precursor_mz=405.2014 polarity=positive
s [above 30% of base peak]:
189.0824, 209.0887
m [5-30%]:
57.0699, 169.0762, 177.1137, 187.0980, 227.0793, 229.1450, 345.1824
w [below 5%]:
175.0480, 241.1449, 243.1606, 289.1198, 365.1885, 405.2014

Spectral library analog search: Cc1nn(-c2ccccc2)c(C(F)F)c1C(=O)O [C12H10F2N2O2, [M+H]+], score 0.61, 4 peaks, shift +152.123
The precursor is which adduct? [M+H]+
Neutral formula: C20H23F3N6
Main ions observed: 229.1450 C13H17N4+, 227.0793 C11H10F3N2+, 209.0887 C11H11F2N2+, 189.0824 C11H10FN2+, 57.0699 C4H9+
Identify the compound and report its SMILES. C(C)(C)(C)c1ccc2nnc(C3CCN(c4ncccc4C(F)(F)F)CC3)n2n1
Instrument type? Orbitrap ID-X
CE: NCE 45
